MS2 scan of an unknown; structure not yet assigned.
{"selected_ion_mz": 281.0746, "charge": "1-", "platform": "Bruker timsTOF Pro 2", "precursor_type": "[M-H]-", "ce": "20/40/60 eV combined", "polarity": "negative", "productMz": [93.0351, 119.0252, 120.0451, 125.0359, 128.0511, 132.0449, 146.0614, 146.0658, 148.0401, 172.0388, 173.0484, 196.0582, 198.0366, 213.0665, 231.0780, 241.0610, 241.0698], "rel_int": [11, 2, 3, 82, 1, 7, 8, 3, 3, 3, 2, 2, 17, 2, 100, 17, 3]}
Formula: C13H12F2N2O3
List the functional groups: amide; benzene ring
Report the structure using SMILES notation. Cc1cc(C(=O)NCc2ccccc2OC(F)F)on1
Putative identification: N-{[2-(difluoromethoxy)phenyl]methyl}-3-methyl-1,2-oxazole-5-carboxamide
